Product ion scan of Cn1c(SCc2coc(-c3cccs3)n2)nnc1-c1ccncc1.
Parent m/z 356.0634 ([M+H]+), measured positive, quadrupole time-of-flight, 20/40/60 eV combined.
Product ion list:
mass=109.011;height=100,
mass=164.017;height=46,
mass=136.022;height=19,
mass=356.063;height=15,
mass=111.007;height=5,
mass=166.014;height=3
CCS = 182.2
